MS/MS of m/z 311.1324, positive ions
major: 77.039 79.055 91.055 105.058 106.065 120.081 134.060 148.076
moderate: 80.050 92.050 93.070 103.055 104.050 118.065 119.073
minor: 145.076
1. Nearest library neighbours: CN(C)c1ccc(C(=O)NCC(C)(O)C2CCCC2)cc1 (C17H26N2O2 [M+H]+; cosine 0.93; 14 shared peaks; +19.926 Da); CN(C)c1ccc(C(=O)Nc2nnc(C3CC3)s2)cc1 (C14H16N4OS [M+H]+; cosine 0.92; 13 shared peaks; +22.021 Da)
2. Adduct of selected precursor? [M+H]+
3. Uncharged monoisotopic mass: 310.1241
4. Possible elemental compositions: C13H21ClF2N2O2 (-2.7 ppm), C14H16F2N4O2 (+3.2 ppm), C8H18F4N4O4 (-4.2 ppm), C11H20ClF5N2 (+5.2 ppm); 38 CHNOPSFCl formulas within 10 ppm
5. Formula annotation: C14H16F2N4O2
6. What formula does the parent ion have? C14H17F2N4O2+
7. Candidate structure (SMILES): CC(NC(=O)c1ccc(N(C)C)cc1)c1noc(C(F)F)n1
8. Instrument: Bruker timsTOF Pro 2
9. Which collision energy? 60 eV
10. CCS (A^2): 171.5
